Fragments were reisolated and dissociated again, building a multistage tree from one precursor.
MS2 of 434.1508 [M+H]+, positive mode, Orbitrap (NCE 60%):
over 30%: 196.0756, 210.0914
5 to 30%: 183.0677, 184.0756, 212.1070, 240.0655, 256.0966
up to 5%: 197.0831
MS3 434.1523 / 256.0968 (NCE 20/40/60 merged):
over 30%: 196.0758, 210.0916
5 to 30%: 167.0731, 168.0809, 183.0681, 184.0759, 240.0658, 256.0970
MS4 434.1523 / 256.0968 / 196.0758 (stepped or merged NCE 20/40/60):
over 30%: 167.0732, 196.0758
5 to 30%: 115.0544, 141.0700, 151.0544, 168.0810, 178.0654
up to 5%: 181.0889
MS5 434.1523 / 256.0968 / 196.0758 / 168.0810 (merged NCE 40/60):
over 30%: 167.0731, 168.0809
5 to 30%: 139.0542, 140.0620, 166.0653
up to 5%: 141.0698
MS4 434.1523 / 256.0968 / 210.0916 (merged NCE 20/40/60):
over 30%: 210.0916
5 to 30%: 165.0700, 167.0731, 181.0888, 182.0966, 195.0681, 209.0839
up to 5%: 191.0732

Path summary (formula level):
C26H25ClNO3+, minus C11H11Cl gives C15H14NO3+, minus C2H4O2 gives C13H10NO+, minus CO gives C12H10N+
C26H25ClNO3+, minus C11H11Cl gives C15H14NO3+, minus CH2O2 gives C14H12NO+
Q: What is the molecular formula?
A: C26H24ClNO3
Q: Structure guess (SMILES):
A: CC(Oc1ccc2ncc(C=CC(=O)O)c(C3CC3)c2c1)c1c(Cl)cccc1C1CC1
